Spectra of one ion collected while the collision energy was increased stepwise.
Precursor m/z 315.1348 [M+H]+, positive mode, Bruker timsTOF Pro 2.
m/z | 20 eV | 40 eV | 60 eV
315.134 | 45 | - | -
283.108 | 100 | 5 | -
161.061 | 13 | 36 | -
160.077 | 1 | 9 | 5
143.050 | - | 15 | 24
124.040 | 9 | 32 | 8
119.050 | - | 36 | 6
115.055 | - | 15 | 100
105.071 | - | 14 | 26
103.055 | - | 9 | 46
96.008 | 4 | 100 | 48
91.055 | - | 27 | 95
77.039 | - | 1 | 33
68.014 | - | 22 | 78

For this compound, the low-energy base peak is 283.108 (C16H15N2O3+) and the high-energy base peak is 115.055 (C9H7+).
Q: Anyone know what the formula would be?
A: C17H18N2O4
Q: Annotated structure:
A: CCc1nocc1C(=O)N1CCc2c(cccc2C(=O)OC)C1
Q: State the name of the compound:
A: methyl 2-(3-ethyl-1,2-oxazole-4-carbonyl)-1,2,3,4-tetrahydroisoquinoline-5-carboxylate
